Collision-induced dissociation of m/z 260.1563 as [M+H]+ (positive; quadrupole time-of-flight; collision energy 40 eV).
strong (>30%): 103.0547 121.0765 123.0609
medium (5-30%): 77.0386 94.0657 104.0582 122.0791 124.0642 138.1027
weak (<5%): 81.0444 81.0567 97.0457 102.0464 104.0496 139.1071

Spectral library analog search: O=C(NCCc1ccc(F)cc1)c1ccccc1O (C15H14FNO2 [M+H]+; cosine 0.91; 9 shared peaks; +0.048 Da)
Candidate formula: C15H18FN3
SMILES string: CC(NC1CCc2[nH]ncc2C1)c1cccc(F)c1
